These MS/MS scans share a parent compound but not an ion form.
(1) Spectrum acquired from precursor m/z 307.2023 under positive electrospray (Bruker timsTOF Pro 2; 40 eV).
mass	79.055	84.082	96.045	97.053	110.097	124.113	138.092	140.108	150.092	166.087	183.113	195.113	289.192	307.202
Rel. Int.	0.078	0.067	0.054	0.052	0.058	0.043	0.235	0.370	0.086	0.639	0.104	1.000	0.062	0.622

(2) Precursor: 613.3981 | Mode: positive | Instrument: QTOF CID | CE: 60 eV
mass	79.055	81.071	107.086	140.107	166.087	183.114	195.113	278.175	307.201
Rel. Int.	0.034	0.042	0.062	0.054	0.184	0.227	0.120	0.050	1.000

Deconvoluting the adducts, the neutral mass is 306.1950 from 307.2023 as [M+H]+; 306.1954 from 613.3981 as [2M+H]+.
1. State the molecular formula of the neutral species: C17H26N2O3
2. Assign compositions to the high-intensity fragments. from the [M+H]+ precursor, 195.113 C10H15N2O2+; 183.113 C9H15N2O2+; 166.087 C9H12NO2+; 140.108 C8H14NO+; 138.092 C8H12NO+
3. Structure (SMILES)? c1(CC(C)C)nc(C)c(C(=O)N2CCC(O)C23CCCC3)o1
